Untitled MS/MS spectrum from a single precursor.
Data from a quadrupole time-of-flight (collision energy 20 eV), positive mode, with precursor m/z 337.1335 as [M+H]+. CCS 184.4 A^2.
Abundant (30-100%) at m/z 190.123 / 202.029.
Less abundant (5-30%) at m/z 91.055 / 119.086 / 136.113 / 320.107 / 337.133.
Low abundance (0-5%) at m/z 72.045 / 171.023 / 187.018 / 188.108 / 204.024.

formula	C15H20N4O3S
smiles	CC(CNC(=O)CCn1cc(S(N)(=O)=O)cn1)c1ccccc1
name	N-(2-phenylpropyl)-3-(4-sulfamoyl-1H-pyrazol-1-yl)propanamide
